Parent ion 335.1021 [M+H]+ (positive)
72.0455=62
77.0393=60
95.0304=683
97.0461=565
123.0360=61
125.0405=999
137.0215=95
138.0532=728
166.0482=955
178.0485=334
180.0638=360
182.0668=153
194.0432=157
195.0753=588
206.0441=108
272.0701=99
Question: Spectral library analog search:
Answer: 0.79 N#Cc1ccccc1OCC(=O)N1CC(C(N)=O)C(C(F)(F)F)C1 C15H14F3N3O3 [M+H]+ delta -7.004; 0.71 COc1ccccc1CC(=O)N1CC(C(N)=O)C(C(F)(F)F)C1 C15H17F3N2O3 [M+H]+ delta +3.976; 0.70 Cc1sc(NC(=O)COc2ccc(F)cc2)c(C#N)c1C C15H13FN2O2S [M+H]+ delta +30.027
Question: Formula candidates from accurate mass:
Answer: C7H14F4N8OS (+0.2 ppm), C14H14F4N2O3 (+2.3 ppm), C12H11FN8O3 (+3.0 ppm), C16H21ClF2OS (-6.4 ppm), C10H19N6O3PS (-8.6 ppm); 93 CHNOPSFCl formulas within 10 ppm
Question: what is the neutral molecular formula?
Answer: C14H14F4N2O3
Question: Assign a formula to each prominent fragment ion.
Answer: 272.0701 C13H10F4NO+, 182.0668 C6H9F3N2O+, 180.0638 C7H9F3NO+, 166.0482 C6H7F3NO+, 138.0532 C5H7F3N+
Question: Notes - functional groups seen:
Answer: amide, benzene ring, pyrrolidine, trifluoromethyl, aryl fluoride
Question: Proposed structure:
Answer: NC(=O)C1CN(C(=O)COc2ccc(F)cc2)CC1C(F)(F)F
Question: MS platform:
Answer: Bruker timsTOF Pro 2
Question: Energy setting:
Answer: 40 eV
Question: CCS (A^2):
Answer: 171.7
